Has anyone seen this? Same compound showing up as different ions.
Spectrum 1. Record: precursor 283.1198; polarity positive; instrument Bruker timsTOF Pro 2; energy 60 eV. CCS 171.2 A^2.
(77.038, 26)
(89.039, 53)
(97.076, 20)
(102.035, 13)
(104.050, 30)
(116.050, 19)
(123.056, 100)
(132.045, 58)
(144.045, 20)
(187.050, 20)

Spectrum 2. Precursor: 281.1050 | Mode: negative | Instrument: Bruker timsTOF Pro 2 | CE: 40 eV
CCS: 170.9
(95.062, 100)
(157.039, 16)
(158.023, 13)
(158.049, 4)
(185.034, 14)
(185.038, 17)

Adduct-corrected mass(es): 282.1125 from 283.1198 as [M+H]+, 282.1123 from 281.1050 as [M-H]-.
Molecular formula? C15H14N4O2
Q: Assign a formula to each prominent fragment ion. from the [M+H]+ precursor, 187.050 C10H7N2O2+, 123.056 C6H7N2O+, 104.050 C7H6N+, 97.076 C5H9N2+, 77.038 C6H5+
Report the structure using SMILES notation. Cc1cc(C(=O)Nc2cccc(-c3ncco3)c2)n(C)n1
